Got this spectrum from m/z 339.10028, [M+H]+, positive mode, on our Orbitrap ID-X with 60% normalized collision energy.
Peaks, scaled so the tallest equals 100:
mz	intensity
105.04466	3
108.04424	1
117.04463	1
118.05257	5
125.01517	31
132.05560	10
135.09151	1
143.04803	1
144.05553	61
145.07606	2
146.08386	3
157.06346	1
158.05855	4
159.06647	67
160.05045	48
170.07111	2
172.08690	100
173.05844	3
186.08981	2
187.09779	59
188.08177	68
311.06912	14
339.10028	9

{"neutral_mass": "338.0934", "diagnostic_ions": "125.01517 = chlorobenzyl", "formula": "C18H15ClN4O", "rdbe": "13", "name": "6-{5-[(4-CHLOROPHENYL)METHYL]-1,2,4-OXADIAZOL-3-YL}-1-ETHYL-1H-1,3-BENZODIAZOLE", "smiles": "CCn1cnc2ccc(-c3noc(Cc4ccc(Cl)cc4)n3)cc21"}
